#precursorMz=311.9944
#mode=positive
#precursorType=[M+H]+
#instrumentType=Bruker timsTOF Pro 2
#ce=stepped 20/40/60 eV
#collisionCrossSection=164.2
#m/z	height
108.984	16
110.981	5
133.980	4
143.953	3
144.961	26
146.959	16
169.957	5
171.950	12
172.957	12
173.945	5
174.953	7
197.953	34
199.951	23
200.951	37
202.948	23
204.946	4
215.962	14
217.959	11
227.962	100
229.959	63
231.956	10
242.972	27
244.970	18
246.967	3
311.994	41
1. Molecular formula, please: C12H7Cl2N3O3
2. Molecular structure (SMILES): c1(Cl)cc2c(cc1Cl)C(=O)N(Cc1nc(C)no1)C2=O
3. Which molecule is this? 5,6-dichloro-2-[(3-methyl-1,2,4-oxadiazol-5-yl)methyl]-2,3-dihydro-1H-isoindole-1,3-dione
